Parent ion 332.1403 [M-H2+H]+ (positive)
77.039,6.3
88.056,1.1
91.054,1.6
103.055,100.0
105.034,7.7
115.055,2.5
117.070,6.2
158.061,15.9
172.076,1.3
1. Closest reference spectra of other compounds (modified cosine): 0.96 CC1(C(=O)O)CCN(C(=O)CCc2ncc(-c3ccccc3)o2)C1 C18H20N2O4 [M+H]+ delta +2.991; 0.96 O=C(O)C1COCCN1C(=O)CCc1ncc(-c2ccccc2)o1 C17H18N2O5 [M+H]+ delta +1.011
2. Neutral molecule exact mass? 333.1477
3. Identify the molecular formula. C20H19N3O2
4. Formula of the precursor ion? C20H18N3O2+
5. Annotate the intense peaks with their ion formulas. 158.061 C10H8NO+, 117.070 C9H9+, 103.055 C8H7+, 77.039 C6H5+
6. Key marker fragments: 77.039 = phenyl
7. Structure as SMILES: CN1Cc2ccccc2C(NC(=O)c2c[nH]c(=O)c3ccccc23)C1
8. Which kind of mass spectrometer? Bruker timsTOF Pro 2
9. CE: 60 eV
10. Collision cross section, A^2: 177.1
